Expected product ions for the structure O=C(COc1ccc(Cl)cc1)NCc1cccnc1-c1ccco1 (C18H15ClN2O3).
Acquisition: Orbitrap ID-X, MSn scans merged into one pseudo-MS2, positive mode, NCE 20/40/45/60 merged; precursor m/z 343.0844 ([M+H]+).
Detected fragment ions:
1) m/z = 343.0840 | relInt = 100 | label = C18H16ClN2O3+
2) m/z = 130.0650 | relInt = 77 | label = C9H8N+
3) m/z = 158.0599 | relInt = 61 | label = C10H8NO+
4) m/z = 199.0865 | relInt = 47 | label = C12H11N2O+
5) m/z = 173.0710 | relInt = 33 | label = C10H9N2O+
6) m/z = 145.0759 | relInt = 23 | label = C9H9N2+
7) m/z = 157.0521 | relInt = 21
8) m/z = 77.0384 | relInt = 21 | label = C6H5+
